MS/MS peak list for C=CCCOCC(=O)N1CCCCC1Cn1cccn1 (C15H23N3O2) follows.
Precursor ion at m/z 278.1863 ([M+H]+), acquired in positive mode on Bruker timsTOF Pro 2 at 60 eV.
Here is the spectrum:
#mz	rel. int. %	Annotation
98.0971	100	C6H12N+
126.0925	50	C7H12NO+
82.0658	46	C5H8N+
96.0814	15	C6H10N+
110.0972	14	C7H12N+
81.0704	12	C6H9+
97.0893	11	C6H11N+
156.1024	10	C8H14NO2+
210.1497	6	C12H20NO2+
79.0555	6	C6H7+
138.0922	6	C8H12NO+
70.0658	5	C4H8N+
80.0502	3	C5H6N+
94.0657	2	C6H8N+
139.1001	2	C8H13NO+
Ion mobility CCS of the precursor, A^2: 165.1
